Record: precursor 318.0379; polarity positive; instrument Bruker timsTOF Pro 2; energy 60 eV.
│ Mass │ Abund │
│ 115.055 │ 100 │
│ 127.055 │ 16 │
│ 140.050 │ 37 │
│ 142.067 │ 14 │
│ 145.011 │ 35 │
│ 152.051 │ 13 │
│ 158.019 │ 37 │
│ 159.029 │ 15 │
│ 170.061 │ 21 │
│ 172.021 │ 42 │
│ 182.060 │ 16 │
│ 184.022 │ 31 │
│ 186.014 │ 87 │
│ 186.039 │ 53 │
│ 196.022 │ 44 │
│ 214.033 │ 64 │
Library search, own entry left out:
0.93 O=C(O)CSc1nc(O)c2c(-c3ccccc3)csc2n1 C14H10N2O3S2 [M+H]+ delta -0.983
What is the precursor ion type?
[M+H]+
Uncharged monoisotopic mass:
317.0293
Formula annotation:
C14H11N3O2S2
Main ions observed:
196.022 C12H6NS+
2D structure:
NC(=O)CSc1nc(O)c2c(-c3ccccc3)csc2n1
